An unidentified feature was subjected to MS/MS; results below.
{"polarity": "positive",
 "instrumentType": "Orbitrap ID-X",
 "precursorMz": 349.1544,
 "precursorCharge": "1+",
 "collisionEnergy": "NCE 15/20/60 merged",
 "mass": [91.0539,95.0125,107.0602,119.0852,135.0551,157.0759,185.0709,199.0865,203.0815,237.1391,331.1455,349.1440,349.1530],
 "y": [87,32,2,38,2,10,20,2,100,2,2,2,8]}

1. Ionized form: [M+H]+
2. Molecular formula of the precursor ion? C21H21N2O3+
3. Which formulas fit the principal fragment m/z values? 203.0815 C11H11N2O2+; 119.0852 C9H11+; 91.0539 C7H7+
4. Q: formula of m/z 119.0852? C9H11+
5. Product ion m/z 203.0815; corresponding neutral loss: C10H10O
6. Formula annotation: C21H20N2O3
7. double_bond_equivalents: 13
8. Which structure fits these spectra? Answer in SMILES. c1ccc(C(=O)Nc2ccccc2NC(=O)C(CC)c2ccccc2)o1
